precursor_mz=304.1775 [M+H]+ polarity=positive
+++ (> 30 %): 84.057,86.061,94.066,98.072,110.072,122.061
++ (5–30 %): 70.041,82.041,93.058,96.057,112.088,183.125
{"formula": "C15H21N5O2", "precursor_ion": "C15H22N5O2+", "fragments": "122.061 C7H8NO+; 110.072 C5H8N3+; 98.072 C4H8N3+; 94.066 C6H8N+; 86.061 C4H8NO+", "rdbe": "8", "smiles": "CCn1cnnc1C1CN(Cc2nc(C)ccc2O)CCO1", "instrument": "Bruker timsTOF Pro 2", "collision_energy": "60 eV", "ccs": "165.7"}
